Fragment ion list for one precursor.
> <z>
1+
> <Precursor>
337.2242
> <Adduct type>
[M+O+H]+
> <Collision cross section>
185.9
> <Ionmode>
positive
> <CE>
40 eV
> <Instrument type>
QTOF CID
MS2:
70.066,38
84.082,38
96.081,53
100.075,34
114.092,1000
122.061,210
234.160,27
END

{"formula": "C17H28N4O2", "smiles": "CCc1[nH]ccc1C(=O)NC1CCN(CCN2CCOCC2)C1"}
